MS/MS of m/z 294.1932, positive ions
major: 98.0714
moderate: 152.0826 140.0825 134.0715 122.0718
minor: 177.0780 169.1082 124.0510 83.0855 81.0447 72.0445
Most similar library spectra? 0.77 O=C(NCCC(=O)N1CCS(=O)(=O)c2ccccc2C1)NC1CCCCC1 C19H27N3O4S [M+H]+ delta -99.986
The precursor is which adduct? [M+H]+
Give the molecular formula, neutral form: C14H23N5O2
What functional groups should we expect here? amide, urea, pyrazole
Deduced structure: Cn1ccc(NC(=O)CCNC(=O)NC2CCCCC2)n1
Instrument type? Bruker timsTOF Pro 2
Collision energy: 40 eV
CCS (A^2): 175.1
